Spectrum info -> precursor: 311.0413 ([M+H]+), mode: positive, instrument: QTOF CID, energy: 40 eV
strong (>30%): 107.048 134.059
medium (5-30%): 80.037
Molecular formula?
C12H8F2N4O2S
rdbe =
10
Anyone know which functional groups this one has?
sulfonamide; benzene ring; pyridine; aryl fluoride
Which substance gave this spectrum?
2,4-difluoro-N-{[1,2,4]triazolo[4,3-a]pyridin-6-yl}benzene-1-sulfonamide
Translate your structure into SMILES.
O=S(=O)(Nc1ccc2nncn2c1)c1ccc(F)cc1F
